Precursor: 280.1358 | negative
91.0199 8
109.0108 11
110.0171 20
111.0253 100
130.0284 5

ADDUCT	[M-H]-
FORMULA	C15H20FNO3
GROUPS	amide; phenol; benzene ring; piperidine; aryl fluoride
SMILES	CCCOC1CCCN(C(=O)c2cc(F)ccc2O)C1
NAME	4-fluoro-2-(3-propoxypiperidine-1-carbonyl)phenol
INSTRUMENT	Bruker timsTOF Pro 2
COLLISION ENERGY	60 eV
CCS	165.4
